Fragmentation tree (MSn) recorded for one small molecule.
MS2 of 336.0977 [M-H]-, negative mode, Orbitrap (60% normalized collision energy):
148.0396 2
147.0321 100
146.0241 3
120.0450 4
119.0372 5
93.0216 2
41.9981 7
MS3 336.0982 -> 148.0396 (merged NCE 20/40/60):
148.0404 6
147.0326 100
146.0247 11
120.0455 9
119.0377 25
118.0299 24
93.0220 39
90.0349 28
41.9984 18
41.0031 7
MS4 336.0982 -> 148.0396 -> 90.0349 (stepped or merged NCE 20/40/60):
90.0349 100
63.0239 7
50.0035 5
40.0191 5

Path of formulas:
C18H14N3O4- -(C10H8N2O2)-> C8H6NO2- -(C2H2O2)-> C6H4N-
{"formula": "C18H15N3O4", "smiles": "CC(=O)c1cccc(NC(=O)Cn2nc(-c3ccco3)ccc2=O)c1"}
